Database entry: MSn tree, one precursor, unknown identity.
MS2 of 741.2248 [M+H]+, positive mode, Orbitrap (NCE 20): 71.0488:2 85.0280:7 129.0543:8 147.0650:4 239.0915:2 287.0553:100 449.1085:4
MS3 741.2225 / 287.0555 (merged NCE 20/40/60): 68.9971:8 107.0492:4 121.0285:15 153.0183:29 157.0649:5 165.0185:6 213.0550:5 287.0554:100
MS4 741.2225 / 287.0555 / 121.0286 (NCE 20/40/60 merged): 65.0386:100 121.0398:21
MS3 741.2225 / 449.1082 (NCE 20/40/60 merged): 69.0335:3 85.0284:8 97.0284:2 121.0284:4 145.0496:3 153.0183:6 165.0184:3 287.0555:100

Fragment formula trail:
C33H41O19+, minus C18H30O13 gives C15H11O6+, minus C8H6O4 gives C7H5O2+
C33H41O19+, minus C12H20O8 gives C21H21O11+
- What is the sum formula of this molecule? C33H40O19
- Compound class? Flavonoids / Flavonoid glycosides
- Anyone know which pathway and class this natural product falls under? Shikimates and Phenylpropanoids / Flavonoids / Flavonols
- Identify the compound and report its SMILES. CC1OC(OCC2OC(Oc3c(-c4ccc(O)cc4)oc4cc(O)cc(O)c4c3=O)C(OC3OC(C)C(O)C(O)C3O)C(O)C2O)C(O)C(O)C1O
- Which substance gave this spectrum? Clitorin
- It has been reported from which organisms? Lysimachia nummularia, Lysimachia fortunei, Lysimachia christinae, Ginkgo biloba, among others
